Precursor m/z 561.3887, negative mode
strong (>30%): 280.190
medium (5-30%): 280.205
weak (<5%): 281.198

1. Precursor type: [2M-H]-
2. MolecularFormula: C16H27NO3
3. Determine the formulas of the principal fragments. 280.190 C16H26NO3-
4. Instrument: Bruker timsTOF Pro 2
5. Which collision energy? 40 eV
6. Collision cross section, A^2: 251.3
